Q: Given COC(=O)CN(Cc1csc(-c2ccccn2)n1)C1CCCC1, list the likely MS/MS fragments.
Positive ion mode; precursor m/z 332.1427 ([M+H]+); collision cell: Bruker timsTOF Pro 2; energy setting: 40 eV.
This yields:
70.9954:11 105.0451:13 175.0330:100[C9H7N2S+] 177.0287:5
CCS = 177.5
